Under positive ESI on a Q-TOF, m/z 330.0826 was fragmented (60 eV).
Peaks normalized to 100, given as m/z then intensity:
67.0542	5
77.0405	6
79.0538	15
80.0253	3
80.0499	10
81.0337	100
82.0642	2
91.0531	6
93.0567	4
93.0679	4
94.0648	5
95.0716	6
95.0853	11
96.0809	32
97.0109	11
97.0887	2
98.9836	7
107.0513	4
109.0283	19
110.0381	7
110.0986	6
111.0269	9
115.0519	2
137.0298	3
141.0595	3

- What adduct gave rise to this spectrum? [M+H-CH3OH]+
- Elemental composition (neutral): C15H23NO5S2
- Give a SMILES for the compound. O=S(C)(=O)c1ccccc1S(=O)(=O)NC1C(C)C(OC)C1(C)C
